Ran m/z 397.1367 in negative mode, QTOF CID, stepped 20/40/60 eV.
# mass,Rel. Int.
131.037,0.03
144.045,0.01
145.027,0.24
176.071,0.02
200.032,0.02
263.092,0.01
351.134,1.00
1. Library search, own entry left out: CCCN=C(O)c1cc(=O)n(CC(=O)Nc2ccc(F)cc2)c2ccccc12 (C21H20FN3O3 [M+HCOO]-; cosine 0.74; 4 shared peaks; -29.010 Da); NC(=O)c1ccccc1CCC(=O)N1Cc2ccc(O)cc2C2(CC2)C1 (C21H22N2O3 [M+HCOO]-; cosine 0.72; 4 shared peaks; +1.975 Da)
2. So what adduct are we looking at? [M+HCOO]-
3. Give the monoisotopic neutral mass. 352.1399
4. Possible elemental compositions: C8H23ClF2N8OS (+3.6 ppm), C18H19F3N2O2 (-3.9 ppm), C14H23F2N2O4P (+6.1 ppm); 76 CHNOPSFCl formulas within 10 ppm
5. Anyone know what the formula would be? C18H19F3N2O2
6. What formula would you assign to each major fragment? 351.134 C18H18F3N2O2-, 145.027 C7H4F3-
7. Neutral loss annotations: CH2O2 (formic acid from the adduct) to 351.134
8. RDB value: 9
9. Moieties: methoxy, urea, benzene ring, trifluoromethyl
10. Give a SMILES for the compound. FC(F)(F)c1cccc(CNC(=O)NCc2ccccc2COC)c1
